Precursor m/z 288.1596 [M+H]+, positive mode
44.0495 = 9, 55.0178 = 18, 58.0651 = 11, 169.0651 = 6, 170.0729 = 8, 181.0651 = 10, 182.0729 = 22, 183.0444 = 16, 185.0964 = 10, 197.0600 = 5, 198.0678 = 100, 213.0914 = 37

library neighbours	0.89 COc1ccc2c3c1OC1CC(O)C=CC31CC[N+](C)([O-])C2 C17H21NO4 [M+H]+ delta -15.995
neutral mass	287.1521
formula	C17H21NO3
fragments	213.0914 C14H13O2+; 198.0678 C13H10O2+; 182.0729 C13H10O+
np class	Alkaloids / Tyrosine alkaloids
groups	alcohol, methoxy, tertiary amine, benzene ring
smiles	COc1ccc2c3c1OC1CC(O)C=CC31CCN(C)C2
name	galanthamine
main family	Amaryllidaceae
instrument	Orbitrap ID-X
collision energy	NCE 60
